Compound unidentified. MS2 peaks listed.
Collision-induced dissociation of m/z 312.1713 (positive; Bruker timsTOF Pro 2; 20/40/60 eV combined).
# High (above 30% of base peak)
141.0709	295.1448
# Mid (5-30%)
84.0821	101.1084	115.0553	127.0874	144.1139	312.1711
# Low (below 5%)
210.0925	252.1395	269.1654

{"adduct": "[M+H]+", "neutral_mass": "311.1634", "precursor_ion": "C18H22N3O2+", "fragments": "295.1448 C18H19N2O2+, 141.0709 C11H9+, 127.0874 C6H11N2O+, 101.1084 C5H13N2+, 84.0821 C5H10N+", "neutral_losses": "H3N (ammonia) to 295.1448", "diagnostic_ions": "84.0821 = tetrahydropyridinium (piperidine type)", "formula": "C18H21N3O2", "rdbe": "10", "groups": "amide, urea, benzene ring, piperidine", "smiles": "NC(=O)NC1CCN(C(=O)Cc2cccc3ccccc23)CC1", "name": "{1-[2-(naphthalen-1-yl)acetyl]piperidin-4-yl}urea"}
